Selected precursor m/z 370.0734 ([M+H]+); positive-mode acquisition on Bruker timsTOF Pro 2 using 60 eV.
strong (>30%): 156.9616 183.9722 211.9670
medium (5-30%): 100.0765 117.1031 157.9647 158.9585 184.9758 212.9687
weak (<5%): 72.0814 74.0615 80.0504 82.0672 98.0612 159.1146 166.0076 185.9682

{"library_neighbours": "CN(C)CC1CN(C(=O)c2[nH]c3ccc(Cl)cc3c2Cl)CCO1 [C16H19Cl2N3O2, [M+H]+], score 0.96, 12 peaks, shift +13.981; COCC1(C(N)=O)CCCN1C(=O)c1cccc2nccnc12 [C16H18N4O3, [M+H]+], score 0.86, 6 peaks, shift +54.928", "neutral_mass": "369.0647", "candidate_formulas": "C17H12ClF4N3 (+1.5 ppm), C10H14F3N7OS2 (+2.1 ppm), C16H17Cl2N3O3 (+3.9 ppm), C16H14ClF2N3O3 (-8.3 ppm), C10H22Cl2FN3O4S (-8.4 ppm); 138 CHNOPSFCl formulas within 10 ppm", "formula": "C16H17Cl2N3O3", "precursor_ion": "C16H18Cl2N3O3+", "groups": "amide; benzene ring; indole; morpholine; aryl chloride", "smiles": "CC(=O)NCC1CN(C(=O)c2[nH]c3ccc(Cl)cc3c2Cl)CCO1"}
